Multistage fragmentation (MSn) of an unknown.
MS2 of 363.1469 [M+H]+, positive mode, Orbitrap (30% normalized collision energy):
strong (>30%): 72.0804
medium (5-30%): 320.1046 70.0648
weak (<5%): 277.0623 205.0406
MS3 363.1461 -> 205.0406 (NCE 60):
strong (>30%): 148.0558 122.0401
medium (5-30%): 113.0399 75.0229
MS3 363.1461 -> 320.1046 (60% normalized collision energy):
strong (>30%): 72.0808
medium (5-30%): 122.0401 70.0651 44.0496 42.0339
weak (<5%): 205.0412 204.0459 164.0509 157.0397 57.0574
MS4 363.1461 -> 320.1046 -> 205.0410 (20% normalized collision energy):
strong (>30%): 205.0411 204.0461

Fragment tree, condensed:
C17H20FN4O4+ -(C7H14N2O2)-> C10H6FN2O2+
C17H20FN4O4+ -(C2H5N)-> C15H15FN3O4+ -(C5H9NO2)-> C10H6FN2O2+
formula	C17H19FN4O4
smiles	CN1CCN(c2c(F)cc3c(=O)c(C(=O)O)cn4c3c2OCN4C)CC1
name	Marbofloxacin
